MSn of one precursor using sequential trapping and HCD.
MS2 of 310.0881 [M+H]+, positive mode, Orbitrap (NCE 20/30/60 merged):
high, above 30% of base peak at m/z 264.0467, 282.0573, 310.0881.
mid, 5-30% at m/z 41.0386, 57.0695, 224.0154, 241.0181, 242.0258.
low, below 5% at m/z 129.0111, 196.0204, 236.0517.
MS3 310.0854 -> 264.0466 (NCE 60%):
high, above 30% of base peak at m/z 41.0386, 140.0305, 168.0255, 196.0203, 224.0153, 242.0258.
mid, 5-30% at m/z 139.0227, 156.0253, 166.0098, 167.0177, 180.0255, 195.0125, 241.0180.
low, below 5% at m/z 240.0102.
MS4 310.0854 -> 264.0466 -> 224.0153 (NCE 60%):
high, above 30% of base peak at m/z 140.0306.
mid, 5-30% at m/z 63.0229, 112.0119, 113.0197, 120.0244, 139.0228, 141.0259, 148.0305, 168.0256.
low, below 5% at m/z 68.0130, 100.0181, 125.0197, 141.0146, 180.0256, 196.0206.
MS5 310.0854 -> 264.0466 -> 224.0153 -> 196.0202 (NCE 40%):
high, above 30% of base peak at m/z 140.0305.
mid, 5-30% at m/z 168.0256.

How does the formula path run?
C15H14F2NO4+ -(C2H6O)-> C13H8F2NO3+ -(C3H4)-> C10H4F2NO3+ -(CO)-> C9H4F2NO2+
{"formula": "C15H13F2NO4", "class": "Quinolones and derivatives", "smiles": "c1(C(=O)OCC)cn2c3c(c(F)c(F)cc3c1=O)OCC2C"}
